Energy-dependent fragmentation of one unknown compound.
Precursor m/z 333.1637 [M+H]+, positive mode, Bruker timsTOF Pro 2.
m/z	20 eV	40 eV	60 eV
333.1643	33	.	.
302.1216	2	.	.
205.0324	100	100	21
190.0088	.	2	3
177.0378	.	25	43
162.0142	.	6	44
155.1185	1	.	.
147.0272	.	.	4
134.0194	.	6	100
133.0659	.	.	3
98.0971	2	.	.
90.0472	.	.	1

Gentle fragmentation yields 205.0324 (C11H9O2S+) as the main ion, while stronger fragmentation makes 134.0194 (C8H6S+) the main ion.
{"fragments": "205.0324 C11H9O2S+; 177.0378 C10H9OS+; 162.0142 C9H6OS+; 134.0194 C8H6S+", "formula": "C18H24N2O2S", "name": "{[1-(5-methoxy-3-methyl-1-benzothiophene-2-carbonyl)piperidin-4-yl]methyl}(methyl)amine", "smiles": "CNCC1CCN(C(=O)c2sc3ccc(OC)cc3c2C)CC1"}
